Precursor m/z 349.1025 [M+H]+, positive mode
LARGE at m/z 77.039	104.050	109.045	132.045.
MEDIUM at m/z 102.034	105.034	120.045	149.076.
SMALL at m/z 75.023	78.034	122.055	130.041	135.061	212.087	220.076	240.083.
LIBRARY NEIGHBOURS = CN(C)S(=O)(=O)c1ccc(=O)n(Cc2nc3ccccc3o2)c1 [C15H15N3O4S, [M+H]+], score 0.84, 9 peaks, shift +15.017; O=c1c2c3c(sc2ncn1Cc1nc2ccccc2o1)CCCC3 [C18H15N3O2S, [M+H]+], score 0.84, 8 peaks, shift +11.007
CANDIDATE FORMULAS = C17H17FN2O3S (+2.4 ppm), C10H25N2O5PS2 (+2.8 ppm), C10H21ClN2O9 (+4.8 ppm), C10H22FN2O6PS (+9.2 ppm); 107 CHNOPSFCl formulas within 10 ppm
FORMULA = C17H17FN2O3S
DIAGNOSTIC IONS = 109.045 = fluorobenzyl; 77.039 = phenyl
RDBE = 10
GROUPS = sulfonamide, benzene ring, aryl fluoride
SMILES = O=S(=O)(Cc1noc2ccccc12)NCCCc1cccc(F)c1
INSTRUMENT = Bruker timsTOF Pro 2
COLLISION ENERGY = 40 eV
CCS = 173.6
